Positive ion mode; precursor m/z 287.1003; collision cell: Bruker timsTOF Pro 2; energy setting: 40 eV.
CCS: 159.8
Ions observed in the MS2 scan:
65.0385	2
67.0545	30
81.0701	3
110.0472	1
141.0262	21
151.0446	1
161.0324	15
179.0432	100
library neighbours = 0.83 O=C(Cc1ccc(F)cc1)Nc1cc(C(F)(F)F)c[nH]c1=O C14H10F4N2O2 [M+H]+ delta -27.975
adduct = [M+H]+
candidate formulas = C13H13F3N2O2 (+0.4 ppm), C11H24ClO2PS (+2.5 ppm), C11H18N4OS2 (+2.9 ppm), C10H14F4N2O3 (-3.6 ppm), C16H12F2N2O (+4.4 ppm); 39 CHNOPSFCl formulas within 10 ppm
formula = C13H13F3N2O2
groups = amide; pyridine; trifluoromethyl
smiles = O=C(CC1C=CCC1)Nc1cc(C(F)(F)F)c[nH]c1=O
